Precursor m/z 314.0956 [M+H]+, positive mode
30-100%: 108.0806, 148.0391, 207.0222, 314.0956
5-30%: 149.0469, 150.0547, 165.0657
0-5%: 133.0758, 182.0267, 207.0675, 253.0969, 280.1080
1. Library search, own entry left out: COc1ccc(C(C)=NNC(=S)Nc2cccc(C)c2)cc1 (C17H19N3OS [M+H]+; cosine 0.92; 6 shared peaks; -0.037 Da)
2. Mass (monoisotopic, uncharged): 313.0885
3. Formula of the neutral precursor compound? C16H15N3O2S
4. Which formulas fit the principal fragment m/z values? 207.0222 C9H7N2O2S+, 165.0657 C8H9N2O2+, 150.0547 C8H8NO2+, 149.0469 C8H7NO2+, 148.0391 C8H6NO2+, 108.0806 C7H10N+
5. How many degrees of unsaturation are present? 11
6. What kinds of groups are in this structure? aniline nitrogen, benzene ring
7. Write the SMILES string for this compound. Cc1cccc(NC(=S)NN=Cc2ccc3c(c2)OCO3)c1
8. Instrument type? Orbitrap ID-X
9. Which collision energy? NCE 20
